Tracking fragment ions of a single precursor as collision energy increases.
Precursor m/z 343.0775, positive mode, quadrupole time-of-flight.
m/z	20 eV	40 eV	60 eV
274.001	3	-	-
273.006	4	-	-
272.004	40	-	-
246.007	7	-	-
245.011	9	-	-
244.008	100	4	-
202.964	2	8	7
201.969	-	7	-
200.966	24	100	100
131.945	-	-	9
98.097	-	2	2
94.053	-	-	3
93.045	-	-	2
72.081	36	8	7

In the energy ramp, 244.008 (C8H11BrN3O+) starts as the base peak and 200.966 (C6H6BrN2O+) ends as it.
Precursor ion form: [M+H]+
Annotated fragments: 272.004 C9H11BrN3O2+, 244.008 C8H11BrN3O+, 200.966 C6H6BrN2O+, 72.081 C4H10N+
MolecularFormula: C13H19BrN4O2
2D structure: Cc1c(Br)c(C(=O)NC(C)C(=O)N2CCCC2)nn1C
